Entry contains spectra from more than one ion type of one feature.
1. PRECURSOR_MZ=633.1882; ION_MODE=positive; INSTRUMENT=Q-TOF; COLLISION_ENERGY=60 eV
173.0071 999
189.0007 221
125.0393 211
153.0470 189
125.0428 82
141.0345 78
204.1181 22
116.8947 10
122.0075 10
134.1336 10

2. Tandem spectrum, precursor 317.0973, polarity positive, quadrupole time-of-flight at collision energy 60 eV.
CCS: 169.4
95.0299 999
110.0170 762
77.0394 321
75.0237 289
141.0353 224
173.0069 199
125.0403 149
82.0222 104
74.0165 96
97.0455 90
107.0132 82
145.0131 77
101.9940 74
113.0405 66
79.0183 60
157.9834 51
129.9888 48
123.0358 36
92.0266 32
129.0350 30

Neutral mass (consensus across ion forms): 316.0905 from 633.1882 as [2M+H]+; 316.0900 from 317.0973 as [M+H]+
1. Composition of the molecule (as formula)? C13H17FN2O4S
2. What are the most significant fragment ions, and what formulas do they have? from the [M+H]+ precursor, 173.0069 C7H6FO2S+, 125.0403 C7H6FO+, 110.0170 C6H3FO+, 95.0299 C6H4F+, 82.0222 C5H3F+
3. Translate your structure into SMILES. C1(NS(=O)(=O)c2ccc(OC)c(F)c2)C(=O)NCC1(C)C
